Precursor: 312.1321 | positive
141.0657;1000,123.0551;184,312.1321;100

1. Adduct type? [M+H]+
2. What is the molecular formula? C15H16F3N3O
3. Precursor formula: C15H17F3N3O+
4. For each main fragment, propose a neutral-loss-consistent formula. 123.0551 C6H7N2O+
5. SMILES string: Cc1cc(C(=O)NCCc2ccc(C(F)(F)F)cc2)nn1C
6. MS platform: Orbitrap ID-X
7. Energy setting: NCE 20
